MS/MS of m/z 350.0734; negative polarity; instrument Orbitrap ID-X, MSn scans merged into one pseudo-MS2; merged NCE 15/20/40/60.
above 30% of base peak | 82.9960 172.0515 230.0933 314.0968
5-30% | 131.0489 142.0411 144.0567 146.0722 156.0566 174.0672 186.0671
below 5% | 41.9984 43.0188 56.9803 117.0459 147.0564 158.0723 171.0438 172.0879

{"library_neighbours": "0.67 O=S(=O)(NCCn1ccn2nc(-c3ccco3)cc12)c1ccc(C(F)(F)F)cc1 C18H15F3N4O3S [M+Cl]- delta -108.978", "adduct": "[M+Cl]-", "formula": "C16H17N3O2S", "fragments": "314.0968 C16H16N3O2S-, 230.0933 C12H12N3O2-, 172.0515 C9H6N3O-, 146.0722 C8H8N3-, 82.9960 C4H3S-", "neutral_losses": "ClH (hydrogen chloride) to 314.0968", "smiles": "O=C(Cn1c(NCCCO)nc2ccccc21)c1cccs1", "name": "2-{2-[(3-hydroxypropyl)amino]-1H-benzimidazol-1-yl}-1-(2-thienyl)ethanone"}
